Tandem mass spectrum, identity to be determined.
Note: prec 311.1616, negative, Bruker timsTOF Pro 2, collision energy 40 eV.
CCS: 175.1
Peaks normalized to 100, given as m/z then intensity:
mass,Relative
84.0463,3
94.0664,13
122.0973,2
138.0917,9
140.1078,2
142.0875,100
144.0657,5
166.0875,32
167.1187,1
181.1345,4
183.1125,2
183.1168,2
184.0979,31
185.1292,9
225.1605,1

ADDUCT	[M-H]-
NEUTRAL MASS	312.1685
FRAGMENTS	184.0979 C9H14NO3-; 166.0875 C9H12NO2-; 142.0875 C7H12NO2-
FORMULA	C15H24N2O5
RDBE	5
SMILES	CC(=O)NC(C(=O)N1CCOC(CC(=O)O)C1)C1CCCC1
